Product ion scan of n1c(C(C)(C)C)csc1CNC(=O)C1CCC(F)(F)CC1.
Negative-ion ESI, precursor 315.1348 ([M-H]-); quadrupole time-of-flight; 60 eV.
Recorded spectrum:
major [above 30% of base peak]: 125.0310 [C6H7NS-], 140.0537 [C7H10NS-] | moderate [5-30%]: 124.0245
CCS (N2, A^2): 181.1
